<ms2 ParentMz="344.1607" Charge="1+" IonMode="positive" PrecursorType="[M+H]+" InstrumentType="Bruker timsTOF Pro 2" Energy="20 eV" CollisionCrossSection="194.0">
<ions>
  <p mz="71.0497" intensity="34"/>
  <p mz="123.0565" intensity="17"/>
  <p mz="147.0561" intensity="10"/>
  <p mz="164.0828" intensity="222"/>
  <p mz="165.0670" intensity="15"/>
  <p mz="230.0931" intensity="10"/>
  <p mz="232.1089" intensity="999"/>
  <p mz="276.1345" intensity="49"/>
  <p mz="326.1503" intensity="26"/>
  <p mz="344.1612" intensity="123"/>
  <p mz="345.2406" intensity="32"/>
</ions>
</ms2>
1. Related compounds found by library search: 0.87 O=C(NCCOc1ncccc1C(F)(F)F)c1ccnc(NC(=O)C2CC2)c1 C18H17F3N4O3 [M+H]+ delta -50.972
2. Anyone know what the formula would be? C18H21N3O4
3. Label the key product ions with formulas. 276.1345 C14H18N3O3+, 232.1089 C12H14N3O2+, 164.0828 C8H10N3O+, 71.0497 C4H7O+
4. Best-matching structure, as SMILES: O=C(CC1CCCO1)Nc1ccc(OCc2noc(C3CC3)n2)cc1
5. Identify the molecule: N-{4-[(5-cyclopropyl-1,2,4-oxadiazol-3-yl)methoxy]phenyl}-2-(oxolan-2-yl)acetamide
